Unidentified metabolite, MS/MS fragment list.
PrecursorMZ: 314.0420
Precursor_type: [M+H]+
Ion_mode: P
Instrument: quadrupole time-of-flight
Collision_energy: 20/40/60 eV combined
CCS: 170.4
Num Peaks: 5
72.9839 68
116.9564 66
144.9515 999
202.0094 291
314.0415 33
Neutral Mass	313.0340
Precursor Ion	C14H14ClFNO2S+
Fragments	144.9515 C5H2ClOS+, 116.9564 C4H2ClS+
Formula	C14H13ClFNO2S
Rdbe	8
Groups	amide, benzene ring, thiophene, aryl fluoride, aryl chloride
Smiles	CC(COc1cccc(F)c1)NC(=O)c1ccc(Cl)s1
Name	5-chloro-N-[1-(3-fluorophenoxy)propan-2-yl]thiophene-2-carboxamide
